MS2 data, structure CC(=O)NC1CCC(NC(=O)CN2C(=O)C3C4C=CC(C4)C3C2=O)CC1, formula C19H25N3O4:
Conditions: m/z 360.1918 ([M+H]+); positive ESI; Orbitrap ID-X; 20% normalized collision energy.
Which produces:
mz 60.0442 | intensity 0.06; mz 140.1067 | intensity 1.00; mz 176.0705 | intensity 0.02; mz 204.0653 | intensity 0.05; mz 221.0918 | intensity 0.03; mz 235.1075 | intensity 0.11; mz 294.1447 | intensity 0.86; mz 301.1547 | intensity 0.05; mz 360.1911 | intensity 0.23
